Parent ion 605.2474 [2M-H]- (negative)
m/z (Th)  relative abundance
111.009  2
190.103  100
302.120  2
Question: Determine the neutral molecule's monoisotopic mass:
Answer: 303.1271
Question: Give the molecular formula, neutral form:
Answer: C17H18FNO3
Question: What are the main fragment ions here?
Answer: 190.103 C12H13FN-
Question: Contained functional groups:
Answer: carboxylic acid; amide; benzene ring; aryl fluoride
Question: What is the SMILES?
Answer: O=C(O)C1CC1C(=O)N1CC2(CCCC2)c2c(F)cccc21
Question: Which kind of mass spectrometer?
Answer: Bruker timsTOF Pro 2
Question: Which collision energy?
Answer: 60 eV
Question: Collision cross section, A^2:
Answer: 233.2
